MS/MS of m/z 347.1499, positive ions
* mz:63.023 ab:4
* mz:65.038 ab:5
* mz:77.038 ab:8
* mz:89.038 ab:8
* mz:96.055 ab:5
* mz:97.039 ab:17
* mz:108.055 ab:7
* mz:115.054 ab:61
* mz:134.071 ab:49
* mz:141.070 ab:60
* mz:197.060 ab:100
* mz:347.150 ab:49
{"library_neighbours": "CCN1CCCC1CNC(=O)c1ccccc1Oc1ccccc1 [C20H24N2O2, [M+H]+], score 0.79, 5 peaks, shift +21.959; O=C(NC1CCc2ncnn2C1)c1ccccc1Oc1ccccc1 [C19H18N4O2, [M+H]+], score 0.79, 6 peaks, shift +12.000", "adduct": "[M+H]+", "candidate_formulas": "C20H18N4O2 (-1.0 ppm), C11H20FN8O2P (-1.3 ppm), C14H29Cl2FN2S (+4.0 ppm); 38 CHNOPSFCl formulas within 5 ppm", "formula": "C20H18N4O2", "fragments": "197.060 C13H9O2+; 141.070 C11H9+; 134.071 C7H8N3+; 97.039 C4H5N2O+; 89.038 C7H5+", "groups": "amide; benzene ring; pyrimidine", "smiles": "O=C(c1ccc(Oc2ccccc2)cc1)N1CC(Nc2ncccn2)C1", "instrument": "Orbitrap ID-X, MSn scans merged into one pseudo-MS2", "collision_energy": "merged NCE 20/40/45/60"}
